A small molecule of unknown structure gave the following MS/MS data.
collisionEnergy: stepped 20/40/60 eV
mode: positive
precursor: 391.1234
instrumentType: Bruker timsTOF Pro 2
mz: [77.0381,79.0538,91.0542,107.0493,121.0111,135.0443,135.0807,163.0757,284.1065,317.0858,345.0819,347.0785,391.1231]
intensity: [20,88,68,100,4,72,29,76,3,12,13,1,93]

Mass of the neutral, [M+H]+ basis: 391.1234 - 1.0073 = 390.1161 Da
Elemental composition C21H18N4O2S (+2.8 ppm, RDBE 15), picked from 156 formulas within 10 ppm.
Reading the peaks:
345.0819 C19H13N4OS+, loss of ethanol (C2H6O)
317.0858 C18H13N4S+, loss of C3H6O2 (methyl acetate or propionic acid)
163.0757 C10H11O2+, loss of C11H8N4S
135.0807 C9H11O+, loss of C12H8N4OS
135.0443 C8H7O2+, loss of C13H12N4S
107.0493 C7H7O+, loss of C14H12N4OS
91.0542 C7H7+, loss of C14H12N4O2S; benzyl/tropylium
79.0538 C6H7+, loss of C15H12N4O2S
77.0381 C6H5+, loss of C15H14N4O2S; phenyl
Here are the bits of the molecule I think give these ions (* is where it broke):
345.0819 *C(=O)C(Sc1ncnc2c1cnn2-c1ccccc1)c1ccccc1
317.0858 *C(Sc1ncnc2c1cnn2-c1ccccc1)c1ccccc1
163.0757 *C(C(=O)OCC)c1ccccc1
135.0443 *OC(=O)C(*)c1ccccc1
Formula C21H18N4O2S - structure CCOC(=O)C(Sc1ncnc2c1cnn2-c1ccccc1)c1ccccc1.
